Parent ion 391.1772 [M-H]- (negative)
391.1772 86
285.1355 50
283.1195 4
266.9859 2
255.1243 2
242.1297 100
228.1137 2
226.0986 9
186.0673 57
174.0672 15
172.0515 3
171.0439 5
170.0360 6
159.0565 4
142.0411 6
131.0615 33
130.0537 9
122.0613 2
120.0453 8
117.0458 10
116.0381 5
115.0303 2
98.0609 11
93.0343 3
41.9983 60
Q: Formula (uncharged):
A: C22H24N4O3
Q: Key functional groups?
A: amide; methoxy; benzene ring; piperidine; pyrazole
Q: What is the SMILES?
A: COc1ccccc1CNC(=O)C1CCCN(C(=O)c2ccc3[nH]ncc3c2)C1
Q: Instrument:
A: Orbitrap ID-X, MSn scans merged into one pseudo-MS2
Q: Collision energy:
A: merged NCE 20/40/45/60
